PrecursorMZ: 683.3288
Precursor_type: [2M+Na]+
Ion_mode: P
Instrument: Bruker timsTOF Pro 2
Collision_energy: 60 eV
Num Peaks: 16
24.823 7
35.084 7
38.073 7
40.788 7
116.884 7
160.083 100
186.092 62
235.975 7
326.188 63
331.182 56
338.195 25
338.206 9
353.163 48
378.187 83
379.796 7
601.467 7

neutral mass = 330.1692
precursor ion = C34H44N8NaO6+
formula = C17H22N4O3
smiles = CN1C(=O)CCC(CNC(=O)Cc2ccco2)C1c1nccn1C
name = 2-(furan-2-yl)-N-{[(2S,3R)-1-methyl-2-(1-methyl-1H-imidazol-2-yl)-6-oxopiperidin-3-yl]methyl}acetamide
